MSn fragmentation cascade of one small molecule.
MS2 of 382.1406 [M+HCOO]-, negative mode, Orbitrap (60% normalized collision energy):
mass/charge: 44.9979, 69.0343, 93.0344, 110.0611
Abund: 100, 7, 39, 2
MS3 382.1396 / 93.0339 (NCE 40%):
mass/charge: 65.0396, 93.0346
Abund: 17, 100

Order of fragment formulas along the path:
C20H20N3O5-, minus C14H15N3O4 gives C6H5O-
FORMULA	C19H19N3O3
SMILES	c1(C)noc(C)c1CC(=O)NCc1cccnc1Oc1ccccc1
NAME	2-(3,5-DIMETHYL-1,2-OXAZOL-4-YL)-N-[(2-PHENOXYPYRIDIN-3-YL)METHYL]ACETAMIDE
